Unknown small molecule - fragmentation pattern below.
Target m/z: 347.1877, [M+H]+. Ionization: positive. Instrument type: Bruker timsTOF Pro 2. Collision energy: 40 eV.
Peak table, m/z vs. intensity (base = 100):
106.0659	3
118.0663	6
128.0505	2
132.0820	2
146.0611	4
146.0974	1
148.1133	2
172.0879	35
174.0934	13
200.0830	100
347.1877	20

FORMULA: C21H22N4O
SMILES: c1(-c2ccccc2)nnc(CC(=O)N2CCC(C)c3ccccc32)n1C
NAME: 1-(4-methyl-1,2,3,4-tetrahydroquinolin-1-yl)-2-(4-methyl-5-phenyl-4H-1,2,4-triazol-3-yl)ethan-1-one
